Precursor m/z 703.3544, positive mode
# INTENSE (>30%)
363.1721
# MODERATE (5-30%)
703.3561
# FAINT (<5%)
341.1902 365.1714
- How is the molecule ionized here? [2M+Na]+
- what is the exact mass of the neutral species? 340.1821
- What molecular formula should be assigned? C17H28N2O3S
- Instrument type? Bruker timsTOF Pro 2
- Energy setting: 20 eV
- Collision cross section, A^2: 252.3
